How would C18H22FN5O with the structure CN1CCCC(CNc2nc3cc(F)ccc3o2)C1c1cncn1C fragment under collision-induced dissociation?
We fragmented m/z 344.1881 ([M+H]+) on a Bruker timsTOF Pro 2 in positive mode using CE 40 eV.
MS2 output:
```
95.0619 = 100
165.0447 = 14
180.1478 = 22
```
CCS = 200.8
